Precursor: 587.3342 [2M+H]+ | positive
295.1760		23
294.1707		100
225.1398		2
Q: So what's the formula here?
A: C17H19N5
Q: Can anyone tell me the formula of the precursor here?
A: C34H39N10+
Q: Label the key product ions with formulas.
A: 294.1707 C17H20N5+
Q: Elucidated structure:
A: Cc1nnc2c3ccccc3c(N3CC4CCCC4C3)nn12
Q: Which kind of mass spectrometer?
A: Bruker timsTOF Pro 2
Q: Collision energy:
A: 20/40/60 eV combined
Q: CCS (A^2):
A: 264.7
